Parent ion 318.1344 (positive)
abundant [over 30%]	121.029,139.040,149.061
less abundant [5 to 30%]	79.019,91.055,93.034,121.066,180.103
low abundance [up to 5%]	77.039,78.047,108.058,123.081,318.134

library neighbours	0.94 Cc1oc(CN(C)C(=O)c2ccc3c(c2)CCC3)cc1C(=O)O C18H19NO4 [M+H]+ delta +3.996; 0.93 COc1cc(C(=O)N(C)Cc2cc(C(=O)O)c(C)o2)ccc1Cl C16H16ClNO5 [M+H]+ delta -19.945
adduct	[M+H]+
neutral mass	317.1263
formula	C17H19NO5
diagnostic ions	77.039 = phenyl
smiles	C(c1cc(C(=O)O)c(C)o1)N(C)C(=O)c1ccc(OC)cc1C
instrument	Bruker timsTOF Pro 2
collision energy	20/40/60 eV combined
ccs	176.7
